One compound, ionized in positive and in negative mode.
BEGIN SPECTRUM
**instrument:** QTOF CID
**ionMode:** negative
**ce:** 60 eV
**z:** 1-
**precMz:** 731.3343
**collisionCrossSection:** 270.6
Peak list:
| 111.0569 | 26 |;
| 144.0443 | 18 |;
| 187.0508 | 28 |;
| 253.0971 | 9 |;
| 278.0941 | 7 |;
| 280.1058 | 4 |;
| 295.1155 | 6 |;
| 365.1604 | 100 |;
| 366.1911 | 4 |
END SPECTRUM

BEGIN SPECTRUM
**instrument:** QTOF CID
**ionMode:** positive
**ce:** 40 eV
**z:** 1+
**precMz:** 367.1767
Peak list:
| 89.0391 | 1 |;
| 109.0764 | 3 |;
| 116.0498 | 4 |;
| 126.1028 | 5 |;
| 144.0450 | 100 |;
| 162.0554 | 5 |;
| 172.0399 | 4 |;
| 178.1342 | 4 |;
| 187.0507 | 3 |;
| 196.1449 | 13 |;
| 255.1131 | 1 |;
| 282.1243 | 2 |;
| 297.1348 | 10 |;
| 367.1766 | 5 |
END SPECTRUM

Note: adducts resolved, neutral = 366.1708 from 731.3343 as [2M-H]-, 366.1694 from 367.1767 as [M+H]+.
formula	C20H22N4O3
fragments	from the [2M-H]- precursor, 365.1604 C20H21N4O3-, 253.0971 C15H13N2O2-, 187.0508 C10H7N2O2-, 144.0443 C9H6NO-, 111.0569 C5H7N2O-
smiles	CC(C)c1nc(C2CCCN(C(=O)c3cc(=O)c4ccccc4[nH]3)C2)no1
